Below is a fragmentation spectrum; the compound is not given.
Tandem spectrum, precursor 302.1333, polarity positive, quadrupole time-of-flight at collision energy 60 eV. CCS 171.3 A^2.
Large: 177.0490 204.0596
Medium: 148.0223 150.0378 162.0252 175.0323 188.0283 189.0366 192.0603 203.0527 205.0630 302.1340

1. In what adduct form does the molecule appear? [M+H]+
2. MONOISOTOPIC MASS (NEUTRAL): 301.1249
3. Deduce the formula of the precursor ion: C16H20N3OS+
4. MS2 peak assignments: 204.0596 C10H10N3S+; 188.0283 C9H6N3S+; 177.0490 C9H9N2S+; 175.0323 C9H7N2S+; 162.0252 C8H6N2S+
5. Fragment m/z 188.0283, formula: C9H6N3S+
6. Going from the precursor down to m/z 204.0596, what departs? C6H10O
7. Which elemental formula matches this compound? C16H19N3OS
8. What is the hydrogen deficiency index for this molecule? 9
9. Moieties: aniline nitrogen, pyrrolidine, thiophene, pyrimidine
10. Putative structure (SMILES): c1nc(N2CCC3(CCOC3)C2)c2c3c(sc2n1)CCC3
11. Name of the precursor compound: 12-{2-oxa-7-azaspiro[4.4]nonan-7-yl}-7-thia-9,11-diazatricyclo[6.4.0.0,2,6]dodeca-1(12),2(6),8,10-tetraene
